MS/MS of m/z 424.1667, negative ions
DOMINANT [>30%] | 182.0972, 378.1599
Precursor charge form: [M+HCOO]-. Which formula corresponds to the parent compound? C25H21N3O. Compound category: Phenylpyridines. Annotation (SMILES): c1cc(NC(=O)Cc2ccc(-c3ccnc(C)c3)cc2)ccc1-c1cccnc1. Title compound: Wnt-C59. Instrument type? Orbitrap ID-X. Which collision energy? NCE 20%.
